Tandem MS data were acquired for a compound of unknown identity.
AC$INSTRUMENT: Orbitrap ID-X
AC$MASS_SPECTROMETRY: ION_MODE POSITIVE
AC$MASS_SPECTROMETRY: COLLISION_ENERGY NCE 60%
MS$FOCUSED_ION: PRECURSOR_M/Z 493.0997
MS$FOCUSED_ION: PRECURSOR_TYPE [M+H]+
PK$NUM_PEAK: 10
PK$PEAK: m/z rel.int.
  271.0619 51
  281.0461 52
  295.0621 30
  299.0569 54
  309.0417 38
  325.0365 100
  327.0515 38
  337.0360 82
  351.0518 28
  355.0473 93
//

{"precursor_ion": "C22H21O13+", "fragments": "355.0473 C18H11O8+, 337.0360 C18H9O7+, 325.0365 C17H9O7+", "formula": "C22H20O13", "rdbe": "13", "name": "Carminic acid", "smiles": "Cc1c(C(=O)O)c(O)cc2c1C(=O)c1c(O)c(C3OC(CO)C(O)C(O)C3O)c(O)c(O)c1C2=O"}
